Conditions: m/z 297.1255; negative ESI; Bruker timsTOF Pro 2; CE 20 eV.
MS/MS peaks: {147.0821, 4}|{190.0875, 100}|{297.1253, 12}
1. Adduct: [M-H]-
2. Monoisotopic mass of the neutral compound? 298.1317
3. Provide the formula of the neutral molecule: C17H18N2O3
4. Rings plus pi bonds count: 10
5. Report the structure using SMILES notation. COc1ccc2c(c1)C(C(=O)NCc1ccc(O)nc1)CC2
